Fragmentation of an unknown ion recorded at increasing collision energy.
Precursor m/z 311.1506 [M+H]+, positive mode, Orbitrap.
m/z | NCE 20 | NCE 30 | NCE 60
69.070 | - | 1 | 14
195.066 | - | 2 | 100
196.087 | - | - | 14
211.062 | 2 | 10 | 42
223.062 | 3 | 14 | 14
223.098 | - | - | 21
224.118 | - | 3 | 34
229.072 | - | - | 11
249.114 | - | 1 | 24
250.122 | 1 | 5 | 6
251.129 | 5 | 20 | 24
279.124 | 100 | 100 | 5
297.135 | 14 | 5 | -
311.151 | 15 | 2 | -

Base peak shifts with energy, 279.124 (C16H15N4O+) first, then 195.066 (C11H7N4+) at the top of the ramp.
{"formula": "C17H18N4O2", "smiles": "COC(=O)C(C#N)c1nc2ccccc2nc1N1CCCCC1", "name": "methyl cyano[3-(1-piperidinyl)-2-quinoxalinyl]acetate"}
